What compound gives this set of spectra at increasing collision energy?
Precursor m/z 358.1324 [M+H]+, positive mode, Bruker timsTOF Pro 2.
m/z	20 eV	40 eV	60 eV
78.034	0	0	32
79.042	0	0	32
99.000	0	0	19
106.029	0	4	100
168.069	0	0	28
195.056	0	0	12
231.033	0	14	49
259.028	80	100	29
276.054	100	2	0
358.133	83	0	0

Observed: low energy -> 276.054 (C13H11ClN3O2+) base peak; high energy -> 106.029 (C6H4NO+) base peak.
{"fragments": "276.054 C13H11ClN3O2+, 259.028 C13H8ClN2O2+, 231.033 C12H8ClN2O+, 195.056 C12H7N2O+, 168.069 C11H8N2+, 106.029 C6H4NO+, 79.042 C5H5N+, 78.034 C5H4N+", "formula": "C19H20ClN3O2", "smiles": "c1cc(C(=O)Nc2ccc(Cl)c(C(=O)NC3CCCCC3)c2)ccn1"}
